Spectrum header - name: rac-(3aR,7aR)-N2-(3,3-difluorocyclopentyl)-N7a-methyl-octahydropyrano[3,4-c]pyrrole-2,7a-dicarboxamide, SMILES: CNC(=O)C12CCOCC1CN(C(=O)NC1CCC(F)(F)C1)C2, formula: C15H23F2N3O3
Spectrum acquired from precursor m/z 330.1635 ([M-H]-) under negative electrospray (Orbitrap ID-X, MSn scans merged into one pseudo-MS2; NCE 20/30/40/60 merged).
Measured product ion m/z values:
strong (>30%): 183.1135
medium (5-30%): 94.0662 96.0818 108.0818 112.0767 126.0924 140.0716 153.1033
weak (<5%): 74.0246 83.0502 98.0611 111.0326 139.0877 165.1033 330.1622
